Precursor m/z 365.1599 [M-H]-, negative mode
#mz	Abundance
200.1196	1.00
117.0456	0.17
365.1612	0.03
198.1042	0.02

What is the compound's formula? C18H21F3N4O
Equivalents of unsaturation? 9
Does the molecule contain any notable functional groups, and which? urea, benzene ring, piperidine, imidazole, trifluoromethyl
Structural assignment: O=C(NC1CC(C(F)(F)F)C1)N1CCCCC1c1nc2ccccc2[nH]1
Which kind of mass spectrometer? Bruker timsTOF Pro 2
CE: 20/40/60 eV combined
CCS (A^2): 184.1
